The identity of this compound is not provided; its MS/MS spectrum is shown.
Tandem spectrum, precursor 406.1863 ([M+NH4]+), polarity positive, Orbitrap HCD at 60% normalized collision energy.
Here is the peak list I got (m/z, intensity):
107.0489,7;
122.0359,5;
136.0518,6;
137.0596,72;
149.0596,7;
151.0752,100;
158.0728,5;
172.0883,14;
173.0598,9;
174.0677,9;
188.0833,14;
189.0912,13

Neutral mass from [M+NH4]+: 406.1863 - 18.0338 = 388.1525 Da.
With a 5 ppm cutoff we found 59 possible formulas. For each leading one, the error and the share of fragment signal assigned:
C21H24O7 +0.7 ppm, 100%
C22H28O2S2 -1.5 ppm, 100%
C22H20N4O3 -2.7 ppm, 100%
Candidate C21H24O7 preferred (+0.7 ppm, RDBE 10); candidates such as C22H28O2S2 achieve the same coverage only with more heteroatom kinds.
Interpreting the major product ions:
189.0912 C12H13O2+, loss of C9H15NO5
188.0833 C12H12O2+, loss of C9H16NO5
174.0677 C11H10O2+, loss of C10H18NO5
173.0598 C11H9O2+, loss of C10H19NO5
172.0883 C12H12O+, loss of C9H16NO6
151.0752 C9H11O2+, loss of C12H17NO5
149.0596 C9H9O2+, loss of C12H19NO5
137.0596 C8H9O2+, loss of C13H19NO5
107.0489 C7H7O+, loss of C14H21NO6; hydroxybenzyl
On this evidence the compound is Trachelogenin (C21H24O7), SMILES COc1cc(CC2(O)C(=O)OCC2Cc2ccc(OC)c(OC)c2)ccc1O.
Natural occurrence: Ipomoea cairica, Trachelospermum axillare, Trachelospermum asiaticum, among others
